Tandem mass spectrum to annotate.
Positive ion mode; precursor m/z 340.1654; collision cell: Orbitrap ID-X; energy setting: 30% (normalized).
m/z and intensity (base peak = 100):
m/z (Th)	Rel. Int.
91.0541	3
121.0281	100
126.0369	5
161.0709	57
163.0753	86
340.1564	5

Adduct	[M+H]+
Neutral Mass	339.1583
Precursor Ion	C19H22N3O3+
Fragments	163.0753 C10H11O2+, 121.0281 C7H5O2+
Formula	C19H21N3O3
Rdbe	11
Groups	amide, benzene ring, imidazole
Smiles	CCCCOc1cccc(OCC(=O)Nc2nc3ccccc3[nH]2)c1
Name	N-(1H-benzimidazol-2-yl)-2-(3-butoxyphenoxy)acetamide
